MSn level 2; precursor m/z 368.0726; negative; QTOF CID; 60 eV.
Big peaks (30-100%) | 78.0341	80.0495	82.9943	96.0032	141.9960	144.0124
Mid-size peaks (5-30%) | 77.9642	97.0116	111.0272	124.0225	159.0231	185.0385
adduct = [M-H]-
fragments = 144.0124 C5H6NO2S-, 141.9960 C5H4NO2S-, 82.9943 C4H3S-, 80.0495 C5H6N-, 78.0341 C5H4N-
formula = C15H19N3O4S2
smiles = Cn1cc(S(=O)(=O)N2CCN(Cc3cccs3)CC2)cc1C(=O)O
